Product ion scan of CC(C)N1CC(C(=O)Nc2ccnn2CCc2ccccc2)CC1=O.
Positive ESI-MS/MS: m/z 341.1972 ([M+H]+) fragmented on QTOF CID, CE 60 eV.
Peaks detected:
strong (>30%): 77.0389 [C6H5+] 79.0547 [C6H7+] 103.0545 [C8H7+] 105.0701 [C8H9+]
weak (<5%): 84.0556 [C3H6N3+] 120.0557 [C6H6N3+] 138.0667 [C6H8N3O+]
CCS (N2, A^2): 180.5
